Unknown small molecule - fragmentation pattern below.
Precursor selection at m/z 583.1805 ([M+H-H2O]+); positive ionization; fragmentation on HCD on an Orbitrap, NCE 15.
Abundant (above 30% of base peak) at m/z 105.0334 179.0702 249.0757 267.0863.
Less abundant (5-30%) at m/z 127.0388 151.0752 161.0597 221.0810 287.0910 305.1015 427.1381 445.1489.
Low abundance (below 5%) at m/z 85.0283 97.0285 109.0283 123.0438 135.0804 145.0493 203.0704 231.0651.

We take [M+H-H2O]+, so the intact neutral weighs 583.1805 + 17.0033 = 600.1838 Da.
Tolerance 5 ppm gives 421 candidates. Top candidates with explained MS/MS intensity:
C26H36F4O7S2 -0.1 ppm, 100%
C20H30F2N6O13 -0.2 ppm, 100%
C28H34F2O10S -0.5 ppm, 100%
C24H25FN10O8 -0.5 ppm, 100%
C30H32O13 -0.8 ppm, 100%
Equal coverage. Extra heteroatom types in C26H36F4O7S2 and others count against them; C30H32O13 stands (-0.8 ppm, RDBE 15).
Assign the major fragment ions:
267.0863 C13H15O6+, loss of C17H16O6
249.0757 C13H13O5+, loss of C17H18O7
179.0702 C10H11O3+, loss of C20H20O9
151.0752 C9H11O2+, loss of C21H20O10
105.0334 C7H5O+, loss of C23H26O11; benzoyl
Fragment-to-structure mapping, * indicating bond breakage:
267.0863 *C1OC(COC(=O)c2ccccc2)C(O)C(O)C1O
151.0752 *C(*)COC(=O)c1ccccc1
105.0334 *C(=O)c1ccccc1
Pretty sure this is Benzoyloxypaeoniflorin, C30H32O13, SMILES CC12CC3(O)OC(O1)C1(COC(=O)c4ccc(O)cc4)C3CC21OC1OC(COC(=O)c2ccccc2)C(O)C(O)C1O.
Which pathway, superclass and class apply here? Terpenoids; Monoterpenoids
Usual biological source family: Paeoniaceae
